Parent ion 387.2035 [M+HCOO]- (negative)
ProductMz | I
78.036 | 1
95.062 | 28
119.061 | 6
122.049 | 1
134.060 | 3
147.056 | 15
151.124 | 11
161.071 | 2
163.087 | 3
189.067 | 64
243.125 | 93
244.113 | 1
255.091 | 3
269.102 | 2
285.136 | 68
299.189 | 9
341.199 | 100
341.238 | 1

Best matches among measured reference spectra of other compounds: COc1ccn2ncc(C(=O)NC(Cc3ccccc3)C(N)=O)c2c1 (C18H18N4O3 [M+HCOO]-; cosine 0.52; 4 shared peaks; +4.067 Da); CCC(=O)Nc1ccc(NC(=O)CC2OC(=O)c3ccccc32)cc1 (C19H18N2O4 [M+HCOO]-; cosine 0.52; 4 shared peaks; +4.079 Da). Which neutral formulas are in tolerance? C19H34OS2 (+0.6 ppm), C19H26N4O2 (-0.8 ppm), C12H26N10S (-2.8 ppm), C11H27FN6O5 (+7.6 ppm); 32 CHNOPSFCl formulas within 10 ppm. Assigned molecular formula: C19H26N4O2. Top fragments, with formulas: 341.199 C19H25N4O2-; 299.189 C17H23N4O-; 285.136 C15H17N4O2-; 243.125 C13H15N4O-; 189.067 C10H9N2O2-; 151.124 C9H15N2-; 147.056 C8H7N2O-; 95.062 C5H7N2-. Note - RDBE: 9. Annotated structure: C(C)c1c(C(=O)NCc2cccc(NC(C)=O)c2)cnn1C(C)(C)C. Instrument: Bruker timsTOF Pro 2. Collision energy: 40 eV. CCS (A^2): 199.6.
